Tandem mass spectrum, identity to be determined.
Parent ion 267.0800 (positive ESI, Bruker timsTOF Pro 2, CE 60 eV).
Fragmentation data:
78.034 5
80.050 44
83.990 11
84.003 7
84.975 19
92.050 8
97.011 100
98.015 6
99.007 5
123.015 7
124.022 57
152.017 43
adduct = [M+H]+
neutral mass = 266.0725
precursor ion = C12H15N2O3S+
fragments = 152.017 C7H6NOS+, 124.022 C6H6NS+, 123.015 C6H5NS+, 99.007 C4H3O3+, 83.990 C3H2NS+, 80.050 C5H6N+, 78.034 C5H4N+
formula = C12H14N2O3S
rdbe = 7
groups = carboxylic acid, amide, thiazole
smiles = O=C(O)CN(C(=O)c1csc(C2CC2)n1)C1CC1
